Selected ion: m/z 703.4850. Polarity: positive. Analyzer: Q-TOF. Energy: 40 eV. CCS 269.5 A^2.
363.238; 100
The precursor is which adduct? [2M+Na]+. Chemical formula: C17H32N4O3. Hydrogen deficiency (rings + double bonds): 4.
